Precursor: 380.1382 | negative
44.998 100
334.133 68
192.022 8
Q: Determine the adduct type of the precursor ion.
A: [M+HCOO]-
Q: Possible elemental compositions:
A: C17H22ClN3O2 (-0.2 ppm), C8H24ClFN7O2P (-0.5 ppm), C14H25NO6S (-0.8 ppm), C11H23F2NO8 (+2.5 ppm), C15H26FNO2S2 (+3.3 ppm); 23 CHNOPSFCl formulas within 5 ppm
Q: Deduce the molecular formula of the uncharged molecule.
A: C17H22ClN3O2
Q: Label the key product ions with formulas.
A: 334.133 C17H21ClN3O2-, 192.022 C10H7ClNO-
Q: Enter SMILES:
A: CC1CCCN(C(=O)NC2CC(=O)N(c3ccc(Cl)cc3)C2)C1
Q: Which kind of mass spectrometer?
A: Orbitrap ID-X
Q: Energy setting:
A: NCE 20
